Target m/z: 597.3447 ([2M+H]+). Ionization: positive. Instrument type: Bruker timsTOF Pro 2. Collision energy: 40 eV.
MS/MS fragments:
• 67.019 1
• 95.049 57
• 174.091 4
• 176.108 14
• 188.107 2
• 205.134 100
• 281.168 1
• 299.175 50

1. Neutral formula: C18H22N2O2
2. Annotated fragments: 299.175 C18H23N2O2+; 205.134 C12H17N2O+; 176.108 C11H14NO+; 174.091 C11H12NO+; 95.049 C6H7O+
3. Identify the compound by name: 2-cyclobutylidene-N-{[(2R,3S)-1-methyl-5-oxo-2-phenylpyrrolidin-3-yl]methyl}acetamide
4. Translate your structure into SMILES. CN1C(=O)CC(CNC(=O)C=C2CCC2)C1c1ccccc1
